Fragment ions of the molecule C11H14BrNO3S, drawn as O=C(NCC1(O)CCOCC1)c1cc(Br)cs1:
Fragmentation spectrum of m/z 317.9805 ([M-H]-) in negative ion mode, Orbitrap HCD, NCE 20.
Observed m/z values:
strong (>30%): 41.9980 [CNO-] 156.0657 [C7H10NO3-] 317.9795 [C11H13BrNO3S-]
medium (5-30%): 160.9059 [C4H2BrS-]
